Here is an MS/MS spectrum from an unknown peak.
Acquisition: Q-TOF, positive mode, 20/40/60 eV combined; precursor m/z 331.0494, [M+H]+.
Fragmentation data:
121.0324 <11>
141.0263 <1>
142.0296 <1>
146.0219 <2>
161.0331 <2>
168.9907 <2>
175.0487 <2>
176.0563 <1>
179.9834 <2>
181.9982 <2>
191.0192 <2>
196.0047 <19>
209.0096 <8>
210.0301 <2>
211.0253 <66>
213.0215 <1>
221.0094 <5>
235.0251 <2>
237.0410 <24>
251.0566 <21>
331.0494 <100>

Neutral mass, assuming [M+H]+: 331.0494 - 1.0073 = 330.0421 Da.
100 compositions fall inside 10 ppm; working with C11H14ClF3N2O2S (+1.4 ppm; RDBE 4).
How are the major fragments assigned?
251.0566 C10H11ClF3N2+, loss of CH4O2S
237.0410 C9H9ClF3N2+, loss of C2H6O2S
221.0094 C8H5ClF3N2+, loss of C3H10O2S
211.0253 C7H7ClF3N2+, loss of C4H8O2S
209.0096 C7H5ClF3N2+, loss of C4H10O2S
121.0324 C4H9O2S+, loss of C7H6ClF3N2
For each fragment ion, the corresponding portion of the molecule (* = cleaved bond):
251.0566 *CC(C)N(C)c1ncc(C(F)(F)F)cc1Cl
237.0410 *C(C)N(C)c1ncc(C(F)(F)F)cc1Cl
211.0253 *N(C)c1ncc(C(F)(F)F)cc1Cl
209.0096 *N(C)c1ncc(C(F)(F)F)cc1Cl
The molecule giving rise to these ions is CC(CS(C)(=O)=O)N(C)c1ncc(C(F)(F)F)cc1Cl (C11H14ClF3N2O2S).
